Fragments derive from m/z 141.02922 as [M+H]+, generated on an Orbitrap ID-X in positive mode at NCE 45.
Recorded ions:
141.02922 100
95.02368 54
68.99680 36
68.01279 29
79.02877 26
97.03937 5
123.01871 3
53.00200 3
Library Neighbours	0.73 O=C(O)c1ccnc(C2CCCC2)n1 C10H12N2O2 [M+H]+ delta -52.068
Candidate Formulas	C3H6F2N2S (-0.2 ppm), C5H4N2O3 (-1.8 ppm)
Formula	C5H4N2O3
Smiles	O=C(O)c1c[nH]ncc1=O
Name	5-hydroxypyridazine-4-carboxylic acid
